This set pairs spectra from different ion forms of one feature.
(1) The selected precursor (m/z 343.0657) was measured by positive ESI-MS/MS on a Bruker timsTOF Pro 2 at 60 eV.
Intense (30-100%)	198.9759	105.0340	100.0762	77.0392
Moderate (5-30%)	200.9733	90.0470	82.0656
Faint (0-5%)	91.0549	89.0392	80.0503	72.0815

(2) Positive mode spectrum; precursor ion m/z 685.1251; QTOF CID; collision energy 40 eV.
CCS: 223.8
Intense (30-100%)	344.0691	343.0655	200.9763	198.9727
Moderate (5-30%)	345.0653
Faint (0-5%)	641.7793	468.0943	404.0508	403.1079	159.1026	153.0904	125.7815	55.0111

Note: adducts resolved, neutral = 342.0584 from 343.0657 as [M+H]+, 342.0589 from 685.1251 as [2M+H]+.
Q: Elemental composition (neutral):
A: C14H19BrN2O3
Q: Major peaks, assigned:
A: from the [M+H]+ precursor, 198.9759 C8H8BrO+; 105.0340 C7H5O+; 100.0762 C5H10NO+; 82.0656 C5H8N+; 77.0392 C6H5+
Q: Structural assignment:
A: COc1ccc(CNC(=O)C2NCCOC2C)cc1Br
Q: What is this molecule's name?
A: (2R,3S)-N-[(3-bromo-4-methoxyphenyl)methyl]-2-methylmorpholine-3-carboxamide
